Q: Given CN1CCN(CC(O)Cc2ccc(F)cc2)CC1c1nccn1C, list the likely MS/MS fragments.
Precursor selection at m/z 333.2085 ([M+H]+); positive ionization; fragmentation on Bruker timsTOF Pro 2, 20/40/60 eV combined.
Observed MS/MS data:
strong (>30%): 98.084 251.156 333.209
medium (5-30%): 70.066 83.061 97.077 109.045 208.114 236.132
weak (<5%): 113.108 124.100 135.061
CCS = 180.0
